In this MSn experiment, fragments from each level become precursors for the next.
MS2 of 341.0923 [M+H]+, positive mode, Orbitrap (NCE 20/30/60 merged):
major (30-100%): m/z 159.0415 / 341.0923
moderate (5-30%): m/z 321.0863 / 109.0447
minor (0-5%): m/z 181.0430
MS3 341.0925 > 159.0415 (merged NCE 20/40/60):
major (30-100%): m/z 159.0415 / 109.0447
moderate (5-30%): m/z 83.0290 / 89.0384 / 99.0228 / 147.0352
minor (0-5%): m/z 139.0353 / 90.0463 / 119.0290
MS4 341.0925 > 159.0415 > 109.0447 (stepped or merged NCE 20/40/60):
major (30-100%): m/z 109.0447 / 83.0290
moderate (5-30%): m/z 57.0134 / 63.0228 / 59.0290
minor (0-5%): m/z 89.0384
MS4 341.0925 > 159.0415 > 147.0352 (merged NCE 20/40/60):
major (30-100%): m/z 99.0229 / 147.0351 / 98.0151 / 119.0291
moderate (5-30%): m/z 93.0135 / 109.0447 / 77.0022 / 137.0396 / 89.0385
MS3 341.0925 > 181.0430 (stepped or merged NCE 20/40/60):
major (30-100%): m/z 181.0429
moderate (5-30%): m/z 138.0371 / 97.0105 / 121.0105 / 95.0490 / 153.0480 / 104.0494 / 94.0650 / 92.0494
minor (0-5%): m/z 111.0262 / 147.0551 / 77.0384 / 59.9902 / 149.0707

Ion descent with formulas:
C16H16F3N2OS+ -(C8H10N2OS)-> C8H6F3+ -(CF2)-> C7H6F+
C16H16F3N2OS+ -(C8H7F3)-> C8H9N2OS+
Q: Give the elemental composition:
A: C16H15F3N2OS
Q: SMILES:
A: O=c1nc(SCc2ccc(C(F)(F)F)cc2)c2c([nH]1)CCCC2
Q: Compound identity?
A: 4-({[4-(trifluoromethyl)phenyl]methyl}sulfanyl)-1,2,5,6,7,8-hexahydroquinazolin-2-one
